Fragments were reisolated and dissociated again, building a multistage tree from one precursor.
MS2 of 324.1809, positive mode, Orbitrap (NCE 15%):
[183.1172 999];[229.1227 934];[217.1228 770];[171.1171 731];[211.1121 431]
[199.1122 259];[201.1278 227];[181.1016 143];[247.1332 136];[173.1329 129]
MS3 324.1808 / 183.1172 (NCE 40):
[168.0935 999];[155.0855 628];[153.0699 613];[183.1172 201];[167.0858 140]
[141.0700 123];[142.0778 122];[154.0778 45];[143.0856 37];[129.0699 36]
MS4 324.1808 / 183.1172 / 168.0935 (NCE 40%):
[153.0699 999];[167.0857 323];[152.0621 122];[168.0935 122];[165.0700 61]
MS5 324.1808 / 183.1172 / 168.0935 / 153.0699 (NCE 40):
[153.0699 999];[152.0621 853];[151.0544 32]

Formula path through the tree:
C17H26NO5+, minus C3H11NO5 gives C14H15+, minus CH3 gives C13H12+, minus CH3 gives C12H9+
adduct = [M+NH4]+
formula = C17H22O5
smiles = C1(CO)=CCCC(COC(C)=O)=CC2OC(=O)C(=C)C2CC1
name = Perymeniolide
